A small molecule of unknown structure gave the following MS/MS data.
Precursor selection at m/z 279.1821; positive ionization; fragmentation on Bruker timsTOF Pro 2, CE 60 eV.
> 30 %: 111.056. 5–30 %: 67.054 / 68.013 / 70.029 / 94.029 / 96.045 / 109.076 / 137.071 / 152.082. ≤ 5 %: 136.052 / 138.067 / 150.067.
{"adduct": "[M+H]+", "formula": "C14H22N4O2", "groups": "alcohol, methoxy, tertiary amine, piperazine, pyrimidine", "smiles": "COc1cc(N2CCN(C3CCCC3O)CC2)ncn1"}
